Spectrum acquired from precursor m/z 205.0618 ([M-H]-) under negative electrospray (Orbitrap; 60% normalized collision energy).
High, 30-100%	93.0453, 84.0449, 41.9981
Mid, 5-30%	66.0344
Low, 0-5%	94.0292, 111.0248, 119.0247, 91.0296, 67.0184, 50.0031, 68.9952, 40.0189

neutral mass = 206.0691
precursor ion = C10H9N2O3-
fragments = 93.0453 C5H5N2-; 84.0449 C4H6NO-; 41.9981 CNO-
diagnostic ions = 41.9981 = cyanate
formula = C10H10N2O3
rdbe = 7
groups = carboxylic acid; amide; pyridine
smiles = O=C(O)c1ccnc(NC(=O)C2CC2)c1
